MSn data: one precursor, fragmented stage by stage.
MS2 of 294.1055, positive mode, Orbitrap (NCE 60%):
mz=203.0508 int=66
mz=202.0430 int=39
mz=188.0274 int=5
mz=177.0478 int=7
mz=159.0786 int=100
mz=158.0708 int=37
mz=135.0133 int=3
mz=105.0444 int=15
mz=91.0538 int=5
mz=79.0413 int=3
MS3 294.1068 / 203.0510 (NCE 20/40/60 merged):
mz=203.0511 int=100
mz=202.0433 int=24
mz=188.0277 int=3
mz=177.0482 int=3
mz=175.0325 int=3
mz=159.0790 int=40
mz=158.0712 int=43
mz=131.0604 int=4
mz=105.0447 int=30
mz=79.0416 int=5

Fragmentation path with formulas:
C17H16N3S+, minus C7H7 gives C10H9N3S+
Question: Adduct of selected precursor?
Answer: [M+H]+
Question: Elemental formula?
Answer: C17H15N3S
Question: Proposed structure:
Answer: Cc1cc(SCc2ccccc2)nc(-c2cccnc2)n1
